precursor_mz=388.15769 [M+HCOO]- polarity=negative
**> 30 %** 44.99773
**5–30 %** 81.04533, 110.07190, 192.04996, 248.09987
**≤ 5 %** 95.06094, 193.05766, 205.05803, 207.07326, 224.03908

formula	C18H19F2N5
smiles	Cc1cn[nH]c1CNC1CCc2nc(-c3ccc(F)cc3F)cn2C1
instrument	Orbitrap ID-X
collision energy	NCE 60%
